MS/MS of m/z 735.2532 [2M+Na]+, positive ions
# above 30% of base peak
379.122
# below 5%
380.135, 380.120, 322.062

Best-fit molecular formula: C18H20N4O2S. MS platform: Bruker timsTOF Pro 2. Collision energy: 40 eV. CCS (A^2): 265.6.
